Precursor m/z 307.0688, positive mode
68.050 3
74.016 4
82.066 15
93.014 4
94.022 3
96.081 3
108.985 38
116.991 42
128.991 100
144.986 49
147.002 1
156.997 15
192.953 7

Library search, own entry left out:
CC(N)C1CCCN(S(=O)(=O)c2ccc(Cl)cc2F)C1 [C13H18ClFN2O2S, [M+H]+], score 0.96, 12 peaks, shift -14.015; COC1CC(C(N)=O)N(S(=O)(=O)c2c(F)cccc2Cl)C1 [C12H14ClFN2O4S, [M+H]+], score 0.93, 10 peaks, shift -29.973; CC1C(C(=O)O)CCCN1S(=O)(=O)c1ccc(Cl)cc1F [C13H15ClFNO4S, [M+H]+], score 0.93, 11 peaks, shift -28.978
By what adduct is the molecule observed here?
[M+H]+
Neutral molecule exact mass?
306.0605
Elemental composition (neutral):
C12H16ClFN2O2S
Annotated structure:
CNCC1CCN(S(=O)(=O)c2ccc(Cl)cc2F)C1
Which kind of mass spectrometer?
Bruker timsTOF Pro 2
Collision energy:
60 eV
Collision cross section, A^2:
164.0
